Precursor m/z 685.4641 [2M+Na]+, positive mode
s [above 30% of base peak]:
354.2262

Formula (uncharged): C18H29N5O. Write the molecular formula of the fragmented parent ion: C36H58N10NaO2+. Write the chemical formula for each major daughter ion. 354.2262 C18H29N5NaO+. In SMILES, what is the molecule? CCC1CN(C(=O)c2nc(C)c(C)c(N3CCC(N(C)C)C3)n2)C1. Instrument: Bruker timsTOF Pro 2. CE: 60 eV. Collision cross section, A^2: 286.0.
